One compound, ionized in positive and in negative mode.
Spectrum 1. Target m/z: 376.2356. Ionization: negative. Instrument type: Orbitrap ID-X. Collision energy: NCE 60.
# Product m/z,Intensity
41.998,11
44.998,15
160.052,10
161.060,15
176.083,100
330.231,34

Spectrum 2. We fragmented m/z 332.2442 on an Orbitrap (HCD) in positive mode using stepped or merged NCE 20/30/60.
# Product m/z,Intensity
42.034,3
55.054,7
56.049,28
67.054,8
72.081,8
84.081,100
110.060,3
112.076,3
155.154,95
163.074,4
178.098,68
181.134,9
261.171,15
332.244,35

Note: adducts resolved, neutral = 331.2374 from 376.2356 as [M+HCOO]-; 331.2369 from 332.2442 as [M+H]+.
formula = C18H29N5O
fragments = from the [M+H]+ precursor, 261.171 C14H21N4O+; 178.098 C9H12N3O+; 155.154 C9H19N2+; 84.081 C5H10N+; 56.049 C3H6N+
smiles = C1(N2CCCC2)CCCN(C(=O)Nc2cnc(C(C)(C)C)nc2)C1
